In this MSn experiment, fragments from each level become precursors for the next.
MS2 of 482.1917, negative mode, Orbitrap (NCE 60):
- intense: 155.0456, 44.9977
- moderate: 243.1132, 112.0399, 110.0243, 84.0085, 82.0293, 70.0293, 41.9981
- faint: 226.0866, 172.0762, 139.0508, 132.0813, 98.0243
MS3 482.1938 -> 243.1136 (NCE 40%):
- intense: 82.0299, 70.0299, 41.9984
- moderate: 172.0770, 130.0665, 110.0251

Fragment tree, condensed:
C25H28N3O7- -(C11H13NO5)-> C14H15N2O2-
{"adduct": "[M+HCOO]-", "formula": "C24H27N3O5", "smiles": "O=C(NCC(=O)N1CCc2ccccc2C1)C1CC(O)CN1C(=O)OCc1ccccc1"}
